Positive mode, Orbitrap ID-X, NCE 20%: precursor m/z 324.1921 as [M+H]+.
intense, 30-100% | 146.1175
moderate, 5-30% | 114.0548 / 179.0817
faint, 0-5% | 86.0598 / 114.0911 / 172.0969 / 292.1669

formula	C16H25N3O4
fragments	179.0817 C9H11N2O2+, 146.1175 C7H16NO2+, 114.0548 C5H8NO2+
smiles	CCc1c(C(=O)N2CCOCC2CCOC)[nH]c(C)c1C(N)=O
